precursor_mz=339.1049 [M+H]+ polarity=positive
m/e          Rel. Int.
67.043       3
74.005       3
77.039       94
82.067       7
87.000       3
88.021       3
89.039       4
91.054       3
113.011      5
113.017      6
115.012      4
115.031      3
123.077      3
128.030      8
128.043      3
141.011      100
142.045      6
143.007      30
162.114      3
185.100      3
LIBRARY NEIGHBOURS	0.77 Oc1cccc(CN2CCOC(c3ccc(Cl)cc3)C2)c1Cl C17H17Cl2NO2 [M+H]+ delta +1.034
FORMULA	C15H19ClN4OS
FRAGMENTS	91.054 C7H7+; 89.039 C7H5+
SMILES	Clc1cc(O)cc(CN2CCCN(c3nc(C)ns3)CC2)c1
NAME	3-chloro-5-{[4-(3-methyl-1,2,4-thiadiazol-5-yl)-1,4-diazepan-1-yl]methyl}phenol
INSTRUMENT	Bruker timsTOF Pro 2
COLLISION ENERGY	60 eV
CCS	173.9
